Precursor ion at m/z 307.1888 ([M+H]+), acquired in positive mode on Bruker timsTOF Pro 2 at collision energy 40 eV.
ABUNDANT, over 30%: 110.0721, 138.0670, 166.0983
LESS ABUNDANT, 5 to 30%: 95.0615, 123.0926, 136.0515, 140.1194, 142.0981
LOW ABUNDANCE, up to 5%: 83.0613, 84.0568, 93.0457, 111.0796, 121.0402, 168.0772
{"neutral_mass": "306.1804", "precursor_ion": "C14H23N6O2+", "fragments": "166.0983 C8H12N3O+, 138.0670 C6H8N3O+, 110.0721 C5H8N3+", "formula": "C14H22N6O2", "rdbe": "7", "groups": "methoxy, urea, pyrazole", "smiles": "C(C)n1nc(C)c(NC(=O)Nc2ccn(CCOC)n2)c1C"}
